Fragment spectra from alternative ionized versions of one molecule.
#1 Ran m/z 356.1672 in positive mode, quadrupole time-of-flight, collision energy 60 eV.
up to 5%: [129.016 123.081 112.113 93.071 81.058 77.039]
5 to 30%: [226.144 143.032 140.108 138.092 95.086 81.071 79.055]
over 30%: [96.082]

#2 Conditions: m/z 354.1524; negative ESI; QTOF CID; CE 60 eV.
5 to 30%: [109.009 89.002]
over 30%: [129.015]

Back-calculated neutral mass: 355.1599 from 356.1672 as [M+H]+; 355.1597 from 354.1524 as [M-H]-.
Formula: C18H23F2NO4
Fragments: from the [M-H]- precursor, 129.015 C6H3F2O-, 89.002 C6HO-
Smiles: O=C(O)CCC1CCCN(C(=O)CCCOc2ccc(F)cc2F)C1
Name: 3-{1-[4-(2,4-difluorophenoxy)butanoyl]piperidin-3-yl}propanoic acid
